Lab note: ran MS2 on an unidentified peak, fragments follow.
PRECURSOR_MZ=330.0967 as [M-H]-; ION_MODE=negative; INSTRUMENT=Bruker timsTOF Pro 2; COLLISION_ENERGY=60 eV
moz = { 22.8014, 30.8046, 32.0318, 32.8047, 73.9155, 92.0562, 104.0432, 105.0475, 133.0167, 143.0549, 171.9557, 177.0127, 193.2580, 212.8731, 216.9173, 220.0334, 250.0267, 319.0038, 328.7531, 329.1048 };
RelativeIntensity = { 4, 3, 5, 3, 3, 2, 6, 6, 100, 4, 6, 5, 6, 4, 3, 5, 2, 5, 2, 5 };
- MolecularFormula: C15H16F3NO4
- Enter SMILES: Cc1occ(C(F)(F)F)c1C(=O)NC1CC2CC(C(=O)O)CC21
